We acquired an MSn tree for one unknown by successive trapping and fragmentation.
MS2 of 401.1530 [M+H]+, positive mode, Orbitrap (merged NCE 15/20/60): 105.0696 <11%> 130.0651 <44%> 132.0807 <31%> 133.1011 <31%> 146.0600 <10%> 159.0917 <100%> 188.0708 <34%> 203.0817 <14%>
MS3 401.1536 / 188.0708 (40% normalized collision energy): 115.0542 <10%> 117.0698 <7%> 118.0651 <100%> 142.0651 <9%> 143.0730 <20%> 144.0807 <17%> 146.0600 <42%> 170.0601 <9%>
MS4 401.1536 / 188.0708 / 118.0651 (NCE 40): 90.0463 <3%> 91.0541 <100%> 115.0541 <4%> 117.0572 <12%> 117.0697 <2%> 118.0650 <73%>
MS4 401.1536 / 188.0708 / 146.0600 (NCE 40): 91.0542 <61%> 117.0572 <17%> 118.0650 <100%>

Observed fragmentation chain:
C21H25N2O4S+, minus C10H15NO2S gives C11H10NO2+, minus C3H2O2 gives C8H8N+
C21H25N2O4S+, minus C10H15NO2S gives C11H10NO2+, minus C2H2O gives C9H8NO+
formula	C21H24N2O4S
name	N-[(2,3,5,6-tetramethylphenyl)sulfonyl]tryptophan
smiles	Cc1cc(C)c(C)c(S(=O)(=O)NC(Cc2c[nH]c3ccccc23)C(=O)O)c1C
